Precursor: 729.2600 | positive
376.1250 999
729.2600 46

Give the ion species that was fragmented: [2M+Na]+. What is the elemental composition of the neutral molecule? C17H18F3N3O2. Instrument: Bruker timsTOF Pro 2. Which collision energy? 20 eV. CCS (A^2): 270.3.
